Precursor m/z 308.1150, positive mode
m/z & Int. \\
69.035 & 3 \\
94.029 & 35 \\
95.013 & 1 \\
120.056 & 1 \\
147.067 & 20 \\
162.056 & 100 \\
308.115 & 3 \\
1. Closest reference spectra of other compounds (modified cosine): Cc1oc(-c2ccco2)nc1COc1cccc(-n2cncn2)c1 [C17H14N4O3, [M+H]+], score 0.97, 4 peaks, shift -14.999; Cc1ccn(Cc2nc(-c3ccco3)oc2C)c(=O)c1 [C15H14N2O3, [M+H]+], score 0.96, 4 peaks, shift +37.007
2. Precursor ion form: [M+H]+
3. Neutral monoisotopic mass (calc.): 307.1069
4. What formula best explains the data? C16H13N5O2
5. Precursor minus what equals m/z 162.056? C7H6N4
6. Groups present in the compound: furan; imidazole
7. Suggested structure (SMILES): c1nccnc1-c1nccn1Cc1nc(-c2ccco2)oc1C
8. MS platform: Bruker timsTOF Pro 2
9. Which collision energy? 20/40/60 eV combined
10. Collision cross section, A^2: 170.6
